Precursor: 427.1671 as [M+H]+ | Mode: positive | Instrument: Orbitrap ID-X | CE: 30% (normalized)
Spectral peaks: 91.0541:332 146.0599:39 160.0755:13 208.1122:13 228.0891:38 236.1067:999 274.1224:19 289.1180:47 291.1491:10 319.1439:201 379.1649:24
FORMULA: C23H26N2O4S
SMILES: c12ccn(CC(=O)NC(CCSC)C(=O)OC)c1ccc(OCc1ccccc1)c2
